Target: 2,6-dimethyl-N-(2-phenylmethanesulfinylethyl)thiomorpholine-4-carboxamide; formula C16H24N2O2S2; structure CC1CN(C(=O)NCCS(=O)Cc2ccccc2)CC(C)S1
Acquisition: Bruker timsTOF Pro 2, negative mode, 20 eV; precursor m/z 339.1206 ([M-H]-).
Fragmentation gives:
mz,intensity
99.056,298
130.069,999
139.029,78
173.071,61
248.061,59
248.066,56
265.100,556
339.125,56
Collision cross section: 181.4
